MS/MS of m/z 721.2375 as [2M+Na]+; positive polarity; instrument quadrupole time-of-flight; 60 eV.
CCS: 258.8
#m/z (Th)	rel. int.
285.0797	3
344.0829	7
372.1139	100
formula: C17H17F2N3O3
rdbe: 10
groups: amide, methoxy, benzene ring, pyrrolidine, aryl fluoride
smiles: COCc1nnc(C23CCC2CCN3C(=O)c2ccc(F)cc2F)o1
name: rac-(1R,5R)-2-(2,4-difluorobenzoyl)-1-[5-(methoxymethyl)-1,3,4-oxadiazol-2-yl]-2-azabicyclo[3.2.0]heptane
